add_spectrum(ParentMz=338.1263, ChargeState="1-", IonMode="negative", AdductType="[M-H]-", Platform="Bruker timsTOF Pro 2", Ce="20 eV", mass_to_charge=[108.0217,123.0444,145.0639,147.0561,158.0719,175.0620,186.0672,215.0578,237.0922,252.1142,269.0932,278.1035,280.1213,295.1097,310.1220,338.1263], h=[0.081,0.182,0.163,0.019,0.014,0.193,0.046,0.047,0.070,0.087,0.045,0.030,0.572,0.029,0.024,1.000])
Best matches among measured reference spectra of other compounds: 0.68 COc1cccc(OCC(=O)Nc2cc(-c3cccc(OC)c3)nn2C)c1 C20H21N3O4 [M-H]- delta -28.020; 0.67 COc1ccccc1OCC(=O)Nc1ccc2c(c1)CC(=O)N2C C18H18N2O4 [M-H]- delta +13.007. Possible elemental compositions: C17H17N5O3 (+1.3 ppm), C15H22N3O4P (-3.6 ppm), C13H21F3N3O2P (+3.6 ppm), C9H22ClN9OS (-6.1 ppm), C11H21F4NO6 (+9.1 ppm); 49 CHNOPSFCl formulas within 10 ppm. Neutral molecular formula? C17H17N5O3. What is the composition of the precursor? C17H16N5O3-. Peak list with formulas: 280.1213 C15H14N5O-, 215.0578 C10H7N4O2-, 123.0444 C7H7O2-. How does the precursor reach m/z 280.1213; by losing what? C2H2O2. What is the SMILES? c1cccc(OCC(=O)Nc2cccc(-n3nnnc3C)c2)c1OC.
